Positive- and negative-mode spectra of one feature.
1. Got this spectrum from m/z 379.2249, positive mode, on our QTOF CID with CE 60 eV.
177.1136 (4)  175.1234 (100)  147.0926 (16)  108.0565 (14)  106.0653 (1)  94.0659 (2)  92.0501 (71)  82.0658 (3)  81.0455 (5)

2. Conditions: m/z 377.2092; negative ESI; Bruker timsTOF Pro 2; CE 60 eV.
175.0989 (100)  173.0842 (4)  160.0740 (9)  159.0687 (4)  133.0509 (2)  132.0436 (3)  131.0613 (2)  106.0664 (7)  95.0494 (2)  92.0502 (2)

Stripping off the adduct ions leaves 378.2176 from 379.2249 as [M+H]+; 378.2165 from 377.2092 as [M-H]-.
Predicted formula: C21H26N6O. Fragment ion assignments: from the [M+H]+ precursor, 177.1136 C9H13N4+, 175.1234 C11H15N2+, 147.0926 C9H11N2+, 92.0501 C6H6N+. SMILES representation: C1CCCC(C(=O)Nc2ccc3nnc(C(C)C)n3c2)N1Cc1ccncc1.
